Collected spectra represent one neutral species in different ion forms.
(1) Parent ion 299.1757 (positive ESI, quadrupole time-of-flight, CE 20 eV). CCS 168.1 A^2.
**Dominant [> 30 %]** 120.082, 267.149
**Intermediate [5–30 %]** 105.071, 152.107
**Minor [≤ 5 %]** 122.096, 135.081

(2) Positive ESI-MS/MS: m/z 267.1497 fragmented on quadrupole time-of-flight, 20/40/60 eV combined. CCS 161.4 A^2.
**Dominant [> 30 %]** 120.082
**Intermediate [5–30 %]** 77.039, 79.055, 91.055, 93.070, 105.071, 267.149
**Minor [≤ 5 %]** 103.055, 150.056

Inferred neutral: 298.1684 from 299.1757 as [M+H]+, 298.1686 from 267.1497 as [M+H-CH3OH]+
FORMULA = C18H22N2O2
FRAGMENTS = from the [M+H]+ precursor, 267.149 C17H19N2O+, 152.107 C9H14NO+, 122.096 C8H12N+, 120.082 C8H10N+, 105.071 C8H9+
SMILES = C(OC)c1ccccc1CNC(=O)NCc1cccc(C)c1
